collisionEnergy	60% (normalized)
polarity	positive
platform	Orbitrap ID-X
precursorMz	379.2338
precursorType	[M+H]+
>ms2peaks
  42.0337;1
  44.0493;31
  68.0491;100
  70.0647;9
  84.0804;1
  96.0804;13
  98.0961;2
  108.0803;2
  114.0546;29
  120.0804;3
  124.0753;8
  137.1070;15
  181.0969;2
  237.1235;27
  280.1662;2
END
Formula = C19H30N4O4
Smiles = CCC(=O)N1CC2OC(=O)N(C3CCN(CC(=O)N(C)C4CC4)CC3)C2C1
